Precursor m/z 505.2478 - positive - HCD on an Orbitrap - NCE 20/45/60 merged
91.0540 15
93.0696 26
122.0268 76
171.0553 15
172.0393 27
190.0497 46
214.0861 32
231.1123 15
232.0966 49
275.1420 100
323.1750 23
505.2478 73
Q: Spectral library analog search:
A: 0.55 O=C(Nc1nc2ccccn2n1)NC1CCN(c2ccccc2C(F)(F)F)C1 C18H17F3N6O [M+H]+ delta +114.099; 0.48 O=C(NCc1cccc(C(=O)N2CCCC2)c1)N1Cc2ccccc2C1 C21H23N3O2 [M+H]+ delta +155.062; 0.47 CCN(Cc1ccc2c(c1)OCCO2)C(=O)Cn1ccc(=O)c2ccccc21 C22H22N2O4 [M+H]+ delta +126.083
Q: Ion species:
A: [M+H]+
Q: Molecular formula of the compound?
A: C25H36N4O5S
Q: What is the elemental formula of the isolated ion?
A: C25H37N4O5S+
Q: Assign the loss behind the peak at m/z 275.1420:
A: C13H14N2O2
Q: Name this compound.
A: Velusetrag
Q: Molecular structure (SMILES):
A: CC(C)n1c(=O)c(C(=O)NC2CC3CCC(C2)N3CC(O)CN(C)S(C)(=O)=O)cc2ccccc21
